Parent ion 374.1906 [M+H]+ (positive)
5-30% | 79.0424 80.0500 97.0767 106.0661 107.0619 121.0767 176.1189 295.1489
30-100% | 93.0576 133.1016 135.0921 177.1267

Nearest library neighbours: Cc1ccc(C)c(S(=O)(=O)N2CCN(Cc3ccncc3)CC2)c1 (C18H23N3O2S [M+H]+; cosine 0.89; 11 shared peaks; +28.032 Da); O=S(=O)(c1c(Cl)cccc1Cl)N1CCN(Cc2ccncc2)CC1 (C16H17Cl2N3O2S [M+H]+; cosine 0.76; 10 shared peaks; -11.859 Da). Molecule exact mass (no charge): 373.1824. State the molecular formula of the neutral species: C20H27N3O2S. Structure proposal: S(=O)(=O)(c1c(C)c(C)cc(C)c1C)N1CCN(Cc2ccncc2)CC1. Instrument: Bruker timsTOF Pro 2. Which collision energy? 40 eV. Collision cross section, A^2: 196.9.
